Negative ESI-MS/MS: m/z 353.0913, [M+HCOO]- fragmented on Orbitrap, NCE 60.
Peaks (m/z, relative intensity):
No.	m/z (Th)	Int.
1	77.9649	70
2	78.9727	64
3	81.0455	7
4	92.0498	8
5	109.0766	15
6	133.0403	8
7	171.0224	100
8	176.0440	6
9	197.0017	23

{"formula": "C13H16N4O3S", "smiles": "CCn1ncc(C(=O)Nc2ccc(S(N)(=O)=O)cc2)c1C"}
